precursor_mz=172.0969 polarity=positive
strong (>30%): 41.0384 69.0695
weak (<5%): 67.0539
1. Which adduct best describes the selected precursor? [M+H]+
2. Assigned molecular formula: C8H13NO3
3. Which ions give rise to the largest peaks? 69.0695 C5H9+; 41.0384 C3H5+
4. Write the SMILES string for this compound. O=C(O)CNC(=O)C1CCCC1
5. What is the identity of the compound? 2-(cyclopentylformamido)acetic acid
6. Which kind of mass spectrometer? Orbitrap ID-X
7. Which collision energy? NCE 60%
